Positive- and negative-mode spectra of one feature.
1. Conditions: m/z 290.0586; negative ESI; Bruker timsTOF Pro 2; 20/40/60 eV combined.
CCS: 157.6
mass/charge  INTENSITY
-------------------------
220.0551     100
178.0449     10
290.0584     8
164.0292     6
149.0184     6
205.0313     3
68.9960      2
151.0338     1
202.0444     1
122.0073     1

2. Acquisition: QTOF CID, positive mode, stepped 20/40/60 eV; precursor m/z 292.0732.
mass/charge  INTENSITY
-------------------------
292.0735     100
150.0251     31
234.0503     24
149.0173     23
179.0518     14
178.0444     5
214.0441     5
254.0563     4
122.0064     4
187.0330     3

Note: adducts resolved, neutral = 291.0659 from 290.0586 as [M-H]-, 291.0659 from 292.0732 as [M+H]+.
Formula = C11H12F3N3OS
Fragments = from the [M+H]+ precursor, 254.0563 C11H10F2N3S+, 149.0173 C7H5N2S+
Smiles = CC(O)(CNc1ncnc2scc(C)c12)C(F)(F)F
Name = 1,1,1-trifluoro-2-methyl-3-({5-methylthieno[2,3-d]pyrimidin-4-yl}amino)propan-2-ol
